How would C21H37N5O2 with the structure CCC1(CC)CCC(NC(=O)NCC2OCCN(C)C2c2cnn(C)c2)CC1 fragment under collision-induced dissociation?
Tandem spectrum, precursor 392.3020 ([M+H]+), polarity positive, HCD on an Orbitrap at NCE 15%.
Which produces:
SMALL (≤ 5 %) at m/z 156.1746 [C10H22N+]	310.2503 [C17H32N3O2+].
MEDIUM (5–30 %) at m/z 112.0756 [C6H10NO+]	182.1288 [C9H16N3O+]	194.1288 [C10H16N3O+]	211.1555 [C10H19N4O+].
LARGE (> 30 %) at m/z 237.1347 [C11H17N4O2+]	392.3018 [C21H38N5O2+].
